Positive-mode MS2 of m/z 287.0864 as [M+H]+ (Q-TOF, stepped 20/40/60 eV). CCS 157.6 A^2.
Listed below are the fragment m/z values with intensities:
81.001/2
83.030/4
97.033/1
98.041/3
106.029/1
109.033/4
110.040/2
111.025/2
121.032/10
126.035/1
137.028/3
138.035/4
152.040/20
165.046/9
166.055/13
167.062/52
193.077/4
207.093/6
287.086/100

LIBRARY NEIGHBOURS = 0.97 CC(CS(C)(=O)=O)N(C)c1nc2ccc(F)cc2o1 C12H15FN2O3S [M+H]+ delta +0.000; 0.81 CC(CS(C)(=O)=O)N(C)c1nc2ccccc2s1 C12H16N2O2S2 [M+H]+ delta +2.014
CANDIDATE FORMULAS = C12H15FN2O3S (+1.3 ppm), C11H17ClF2O4 (+2.7 ppm), C20H14S (-8.7 ppm); 45 CHNOPSFCl formulas within 10 ppm
FORMULA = C12H15FN2O3S
FRAGMENTS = 207.093 C11H12FN2O+, 193.077 C10H10FN2O+, 167.062 C8H8FN2O+, 165.046 C8H6FN2O+, 121.032 C4H9O2S+
GROUPS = sulfone; benzene ring; aryl fluoride
SMILES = CC(CS(C)(=O)=O)N(C)c1nc2c(F)cccc2o1
